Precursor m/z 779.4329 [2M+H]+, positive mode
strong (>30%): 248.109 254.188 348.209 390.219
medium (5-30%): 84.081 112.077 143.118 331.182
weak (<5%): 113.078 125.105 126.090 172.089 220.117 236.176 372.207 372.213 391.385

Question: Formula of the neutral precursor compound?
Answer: C21H28FN3O3
Question: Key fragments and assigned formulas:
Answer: 390.219 C21H29FN3O3+; 348.209 C19H27FN3O2+; 331.182 C19H24FN2O2+; 248.109 C14H15FNO2+; 143.118 C7H15N2O+; 126.090 C7H12NO+; 112.077 C6H10NO+; 84.081 C5H10N+
Question: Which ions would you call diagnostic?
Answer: 84.081 = tetrahydropyridinium (piperidine type)
Question: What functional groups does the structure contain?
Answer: amide; benzene ring; piperidine; aryl fluoride
Question: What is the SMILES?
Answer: CC(=O)NC1CCCN(C(=O)C2CCCN(C(=O)Cc3ccc(F)cc3)C2)C1
Question: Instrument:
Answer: Bruker timsTOF Pro 2
Question: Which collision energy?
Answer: 60 eV
Question: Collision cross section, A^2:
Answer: 279.5
